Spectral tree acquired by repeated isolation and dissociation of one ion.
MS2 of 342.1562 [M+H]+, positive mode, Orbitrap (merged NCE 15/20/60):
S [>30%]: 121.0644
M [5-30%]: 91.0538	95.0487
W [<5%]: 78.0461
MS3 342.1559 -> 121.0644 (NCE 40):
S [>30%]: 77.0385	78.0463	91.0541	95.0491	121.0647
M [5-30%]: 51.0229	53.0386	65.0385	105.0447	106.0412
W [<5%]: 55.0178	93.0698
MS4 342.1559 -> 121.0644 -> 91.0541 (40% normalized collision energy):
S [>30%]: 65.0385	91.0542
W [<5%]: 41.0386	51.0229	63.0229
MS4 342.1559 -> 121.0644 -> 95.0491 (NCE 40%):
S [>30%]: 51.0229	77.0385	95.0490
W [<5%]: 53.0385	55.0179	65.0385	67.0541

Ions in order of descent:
C17H20N5O3+ -(C9H11N5O2)-> C8H9O+ -(CH2O)-> C7H7+
C17H20N5O3+ -(C9H11N5O2)-> C8H9O+ -(C2H2)-> C6H7O+
Q: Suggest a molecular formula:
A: C17H19N5O3
Q: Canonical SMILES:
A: COc1ccc(Cn2nnc(C(=O)NCc3cc(C)on3)c2C)cc1
